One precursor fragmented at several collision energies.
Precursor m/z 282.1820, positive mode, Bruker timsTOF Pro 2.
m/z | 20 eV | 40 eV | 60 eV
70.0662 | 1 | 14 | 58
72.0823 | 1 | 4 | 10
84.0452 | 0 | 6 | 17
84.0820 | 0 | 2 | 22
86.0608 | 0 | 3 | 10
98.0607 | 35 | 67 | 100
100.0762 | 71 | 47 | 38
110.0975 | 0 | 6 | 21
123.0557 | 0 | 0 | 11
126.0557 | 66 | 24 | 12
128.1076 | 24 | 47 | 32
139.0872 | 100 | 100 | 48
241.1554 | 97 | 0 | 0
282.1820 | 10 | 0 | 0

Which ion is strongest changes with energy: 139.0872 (C7H11N2O+) at the low end, 98.0607 (C5H8NO+) at the high end.
1. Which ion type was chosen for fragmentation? [M+H]+
2. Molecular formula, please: C14H23N3O3
3. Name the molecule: 2-[(3,5-dimethyl-1,2-oxazol-4-yl)(methyl)amino]-1-(2,6-dimethylmorpholin-4-yl)ethan-1-one
4. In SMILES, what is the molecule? Cc1noc(C)c1N(C)CC(=O)N1CC(C)OC(C)C1
